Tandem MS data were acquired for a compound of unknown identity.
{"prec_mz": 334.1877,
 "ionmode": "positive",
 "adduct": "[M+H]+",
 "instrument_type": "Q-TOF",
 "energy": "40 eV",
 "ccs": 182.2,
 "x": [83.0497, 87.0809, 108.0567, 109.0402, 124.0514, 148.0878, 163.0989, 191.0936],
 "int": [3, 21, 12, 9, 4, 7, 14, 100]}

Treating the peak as [M+H]+ leaves a neutral of 334.1877 - 1.0073 = 333.1804 Da.
22 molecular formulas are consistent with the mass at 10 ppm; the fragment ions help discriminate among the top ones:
C16H23N5O3 +1.0 ppm, 100%
C13H24FN5O4 -2.4 ppm, 100%
C14H28N3O4P -4.0 ppm, 100%
C10H24N9O2P +4.1 ppm, 100%
No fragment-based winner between C16H23N5O3 and C13H24FN5O4; C16H23N5O3 is assigned (+1.0 ppm, RDBE 8).
My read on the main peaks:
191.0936 C9H11N4O+, loss of C7H13NO2
163.0989 C8H11N4+, loss of C8H13NO3
109.0402 C5H5N2O+, loss of C11H19N3O2
108.0567 C5H6N3+, loss of C11H18N2O3
87.0809 C5H11O+, loss of C11H13N5O2
83.0497 C5H7O+, loss of C11H17N5O2
Pieces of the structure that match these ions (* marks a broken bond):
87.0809 *C(C)(CC)OC
83.0497 *C(=O)C(*)(C)CC
Correct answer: CCC(C)(OC)C(=O)N1CC(C)(c2nnc(-c3cn(C)cn3)o2)C1 with formula C16H23N5O3
